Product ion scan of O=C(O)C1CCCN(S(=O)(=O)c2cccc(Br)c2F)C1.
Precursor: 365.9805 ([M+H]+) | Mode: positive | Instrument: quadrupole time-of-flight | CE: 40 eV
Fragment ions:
**strong** 172.9414 236.9018 319.9745
**medium** 202.9438
Collision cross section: 162.7
